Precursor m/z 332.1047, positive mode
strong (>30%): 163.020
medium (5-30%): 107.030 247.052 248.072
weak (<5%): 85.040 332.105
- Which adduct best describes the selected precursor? [M+H]+
- Which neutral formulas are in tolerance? C8H16ClF2N7O3 (+0.9 ppm), C16H14FN3O4 (+1.8 ppm), C13H27Cl2NS2 (+3.7 ppm), C9H19F2N5O2S2 (+7.9 ppm); 70 CHNOPSFCl formulas within 10 ppm
- Molecular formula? C16H14FN3O4
- Fragment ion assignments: 248.072 C13H11FNO3+, 163.020 C9H4FO2+, 107.030 C7H4F+
- Which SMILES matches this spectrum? Cc1nnc(C2COCCN2C(=O)c2cc3cc(F)ccc3o2)o1
- MS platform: Bruker timsTOF Pro 2
- Energy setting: 20/40/60 eV combined
- CCS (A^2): 175.7
